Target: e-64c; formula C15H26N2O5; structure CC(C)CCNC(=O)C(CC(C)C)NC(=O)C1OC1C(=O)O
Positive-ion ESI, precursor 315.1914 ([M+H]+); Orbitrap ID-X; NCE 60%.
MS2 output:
mz,intensity,formula
89.023,24,C3H5O3+
88.112,65,C5H14N+
88.039,15,C3H6NO2+
86.096,34,C5H12N+
71.085,61,C5H11+
71.013,54,C3H3O2+
69.070,100,C5H9+
55.018,12,C3H3O+
44.049,21,C2H6N+
43.054,39,C3H7+
43.018,26,C2H3O+
41.039,33,C3H5+
